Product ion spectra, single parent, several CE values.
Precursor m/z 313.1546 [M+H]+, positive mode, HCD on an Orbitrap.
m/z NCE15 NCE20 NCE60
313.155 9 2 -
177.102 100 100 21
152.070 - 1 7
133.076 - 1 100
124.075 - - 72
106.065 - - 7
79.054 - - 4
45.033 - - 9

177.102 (C10H13N2O+) dominates at low energy and 133.076 (C8H9N2+) at high energy.
1. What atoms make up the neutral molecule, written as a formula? C18H20N2O3
2. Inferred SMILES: Cc1cc(C)cnc1C(=O)N1CCOc2cc(OC)ccc2C1
